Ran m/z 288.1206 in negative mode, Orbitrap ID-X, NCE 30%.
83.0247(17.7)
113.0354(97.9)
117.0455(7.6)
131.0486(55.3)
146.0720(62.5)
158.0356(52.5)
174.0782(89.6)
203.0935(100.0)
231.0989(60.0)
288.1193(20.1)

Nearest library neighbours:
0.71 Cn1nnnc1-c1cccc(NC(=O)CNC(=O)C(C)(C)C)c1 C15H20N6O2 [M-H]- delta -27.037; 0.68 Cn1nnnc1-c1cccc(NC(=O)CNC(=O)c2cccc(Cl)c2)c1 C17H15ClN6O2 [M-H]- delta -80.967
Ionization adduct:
[M-H]-
Which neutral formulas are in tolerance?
C12H23N3OS2 (-1.3 ppm), C12H15N7O2 (-2.9 ppm), C20H16FN (+4.1 ppm); 13 CHNOPSFCl formulas within 5 ppm
Proposed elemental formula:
C12H15N7O2
Which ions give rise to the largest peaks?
231.0989 C10H11N6O-; 174.0782 C8H8N5-; 113.0354 C4H5N2O2-
Structure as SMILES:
Cn1nnnc1-c1cccc(NC(=O)CNC(=O)CN)c1
